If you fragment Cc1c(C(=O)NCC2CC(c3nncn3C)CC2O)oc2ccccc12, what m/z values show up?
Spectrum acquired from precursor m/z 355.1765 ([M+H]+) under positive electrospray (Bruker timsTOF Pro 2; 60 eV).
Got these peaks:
	159.0448 <100> = C10H7O2+
	103.0551 <36> = C8H7+
	77.0397 <16> = C6H5+
	146.0723 <13> = C8H8N3+
	162.1032 <12> = C9H12N3+
	147.0797 <12>
	131.0499 <8> = C9H7O+
	115.0552 <6> = C9H7+
	79.0553 <5> = C6H7+
	84.0569 <5> = C3H6N3+
	148.0875 <5> = C8H10N3+
	120.0567 <3> = C6H6N3+
